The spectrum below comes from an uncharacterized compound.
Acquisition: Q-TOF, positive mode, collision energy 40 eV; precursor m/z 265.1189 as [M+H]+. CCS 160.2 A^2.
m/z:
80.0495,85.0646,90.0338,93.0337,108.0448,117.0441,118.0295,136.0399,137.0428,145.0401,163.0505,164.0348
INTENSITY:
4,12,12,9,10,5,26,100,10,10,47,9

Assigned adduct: [M+H]+. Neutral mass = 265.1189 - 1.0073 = 264.1116 Da.
Candidate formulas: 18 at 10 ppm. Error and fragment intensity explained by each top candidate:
C13H16N2O4 +2.3 ppm, 94%
C11H18F2N2OS +3.2 ppm, 21%
C7H17N6O3P +6.2 ppm, 44%
C11H13FN6O -7.1 ppm, 53%
C13H17ClN4 -9.7 ppm, 32%
Result: C13H16N2O4 explains the most MS/MS signal at +2.3 ppm, RDBE 7.
So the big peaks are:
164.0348 C8H6NO3+, loss of C5H11NO
163.0505 C8H7N2O2+, loss of C5H10O2
145.0401 C8H5N2O+, loss of C5H12O3
136.0399 C7H6NO2+, loss of C6H11NO2
118.0295 C7H4NO+, loss of C6H13NO3
108.0448 C6H6NO+, loss of C7H11NO3
93.0337 C6H5O+, loss of C7H12N2O3
90.0338 C6H4N+, loss of C7H13NO4
85.0646 C5H9O+, loss of C8H8N2O3
Substructures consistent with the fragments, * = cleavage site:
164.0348 *C(=O)c1ccc(C(=O)O)c(C)n1
163.0505 *NC(=O)c1ccc(C(*)=O)c(C)n1
136.0399 *c1ccc(C(=O)O)c(C)n1
90.0338 *c1ccc(*)c(C)n1
Verdict: 2-methyl-6-[(3-methyloxolan-3-yl)carbamoyl]pyridine-3-carboxylic acid, formula C13H16N2O4, SMILES Cc1nc(C(=O)NC2(C)CCOC2)ccc1C(=O)O.
